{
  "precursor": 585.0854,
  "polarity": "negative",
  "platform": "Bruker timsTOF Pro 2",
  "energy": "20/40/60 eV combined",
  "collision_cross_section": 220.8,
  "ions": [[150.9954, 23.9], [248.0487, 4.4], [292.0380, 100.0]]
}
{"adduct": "[2M-H]-", "formula": "C14H12ClNO4", "smiles": "O=C(O)C1CCN(C(=O)c2cc3cccc(Cl)c3o2)C1"}
